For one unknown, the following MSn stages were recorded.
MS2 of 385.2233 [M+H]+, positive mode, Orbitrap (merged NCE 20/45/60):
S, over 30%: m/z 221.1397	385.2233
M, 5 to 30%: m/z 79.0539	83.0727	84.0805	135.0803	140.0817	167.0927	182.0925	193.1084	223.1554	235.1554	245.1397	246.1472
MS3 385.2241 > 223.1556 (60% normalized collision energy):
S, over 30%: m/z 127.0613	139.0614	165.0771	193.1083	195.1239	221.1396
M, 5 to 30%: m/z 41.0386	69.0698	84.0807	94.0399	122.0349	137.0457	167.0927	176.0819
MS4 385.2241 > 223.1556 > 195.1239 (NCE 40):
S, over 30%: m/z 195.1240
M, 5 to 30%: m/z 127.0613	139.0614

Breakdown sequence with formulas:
C21H29N4O3+ -(C10H10O2)-> C11H19N4O+ -(C2H4)-> C9H15N4O+
Q: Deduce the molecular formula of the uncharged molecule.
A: C21H28N4O3
Q: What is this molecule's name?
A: N-[1-ETHYL-6-OXO-5-(PIPERIDIN-1-YL)-1,6-DIHYDROPYRIDAZIN-4-YL]-2-(4-ETHYLPHENOXY)ACETAMIDE
Q: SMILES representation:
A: CCc1ccc(OCC(=O)Nc2cnn(CC)c(=O)c2N2CCCCC2)cc1
